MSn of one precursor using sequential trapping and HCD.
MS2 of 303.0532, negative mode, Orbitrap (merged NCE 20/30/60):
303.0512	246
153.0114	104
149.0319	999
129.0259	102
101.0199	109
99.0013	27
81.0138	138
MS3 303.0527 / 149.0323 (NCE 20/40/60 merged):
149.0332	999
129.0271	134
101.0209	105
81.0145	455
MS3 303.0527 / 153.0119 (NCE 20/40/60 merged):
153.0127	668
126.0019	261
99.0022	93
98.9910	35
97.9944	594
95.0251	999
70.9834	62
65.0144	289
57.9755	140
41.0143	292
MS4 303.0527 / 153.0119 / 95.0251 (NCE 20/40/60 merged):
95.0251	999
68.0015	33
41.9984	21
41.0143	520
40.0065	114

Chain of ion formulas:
C11H10F3N4OS-, minus C6H6N2OS gives C5H4F3N2-
C11H10F3N4OS-, minus C5H5F3N2 gives C6H5N2OS-, minus C2H2S gives C4H3N2O-
Adduct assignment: [M-H]-. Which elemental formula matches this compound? C11H11F3N4OS. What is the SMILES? Cc1cc(C(F)(F)F)nn1CCC(=O)Nc1nccs1.
